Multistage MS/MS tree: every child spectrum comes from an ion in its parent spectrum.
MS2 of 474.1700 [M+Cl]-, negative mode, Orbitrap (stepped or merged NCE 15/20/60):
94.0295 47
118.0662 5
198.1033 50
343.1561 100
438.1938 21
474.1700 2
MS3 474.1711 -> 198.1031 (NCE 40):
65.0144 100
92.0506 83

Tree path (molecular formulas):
C26H25ClN5O2- -(C14H13ClN2O2)-> C12H12N3-
1. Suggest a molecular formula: C26H25N5O2
2. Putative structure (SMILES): O=C(Nc1cc(C2CC2)nn1-c1ccccc1)NC(Cn1ccccc1=O)c1ccccc1
